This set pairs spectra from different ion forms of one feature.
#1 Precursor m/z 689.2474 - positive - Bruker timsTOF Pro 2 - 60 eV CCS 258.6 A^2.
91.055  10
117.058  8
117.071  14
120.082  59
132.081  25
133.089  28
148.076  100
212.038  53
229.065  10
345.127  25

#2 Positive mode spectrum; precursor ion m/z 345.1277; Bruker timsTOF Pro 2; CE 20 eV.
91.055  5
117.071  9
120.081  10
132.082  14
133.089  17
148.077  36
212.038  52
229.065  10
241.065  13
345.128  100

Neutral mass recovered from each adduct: 344.1201 from 689.2474 as [2M+H]+, 344.1204 from 345.1277 as [M+H]+.
formula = C18H20N2O3S
fragments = from the [2M+H]+ precursor, 212.038 C9H10NO3S+, 148.076 C9H10NO+, 133.089 C9H11N+, 132.081 C9H10N+, 120.082 C8H10N+
smiles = CN(C)C(=O)c1ccc(S(=O)(=O)NCC2Cc3ccccc32)cc1
